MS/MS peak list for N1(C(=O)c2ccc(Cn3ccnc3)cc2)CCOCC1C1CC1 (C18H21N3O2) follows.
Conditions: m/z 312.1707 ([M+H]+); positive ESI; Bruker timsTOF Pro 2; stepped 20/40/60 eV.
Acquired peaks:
ProductMz  Abundance  annotation
312.172  1000  C18H22N3O2+
91.055  897  C7H7+
216.139  492  C14H18NO+
244.134  393  C15H18NO2+
126.092  191  C7H12NO+
131.086  170
129.070  132
157.100  120
117.070  92
128.062  85
115.055  77
